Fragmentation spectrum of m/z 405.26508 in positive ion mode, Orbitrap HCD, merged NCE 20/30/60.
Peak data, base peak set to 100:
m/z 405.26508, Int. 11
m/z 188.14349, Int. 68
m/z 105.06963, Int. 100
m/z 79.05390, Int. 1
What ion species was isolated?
[M+H]+
Formula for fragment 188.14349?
C13H18N+
From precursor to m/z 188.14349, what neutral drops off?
C12H15N3O
Determine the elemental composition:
C25H32N4O
Is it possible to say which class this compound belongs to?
Organoheterocyclic compounds > Piperidines > Benzylpiperidines
functional_groups:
tertiary amine; benzene ring; piperidine; imidazole
Molecular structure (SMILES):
Cc1ccccc1CN1CCC(N2CCC(n3c(=O)[nH]c4ccccc43)CC2)CC1
Any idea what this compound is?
TBPB
